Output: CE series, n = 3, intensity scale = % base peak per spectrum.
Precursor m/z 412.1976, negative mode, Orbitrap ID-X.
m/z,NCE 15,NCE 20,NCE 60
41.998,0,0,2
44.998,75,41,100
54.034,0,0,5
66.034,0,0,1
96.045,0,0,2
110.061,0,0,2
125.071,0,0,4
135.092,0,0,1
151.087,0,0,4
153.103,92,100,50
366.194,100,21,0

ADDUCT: [M+HCOO]-
FRAGMENTS: 366.194 C20H24N5O2-, 153.103 C8H13N2O-
FORMULA: C20H25N5O2
SMILES: O=C(NC1CC1)C1CCCN1C(=O)NCc1cnn(Cc2ccccc2)c1
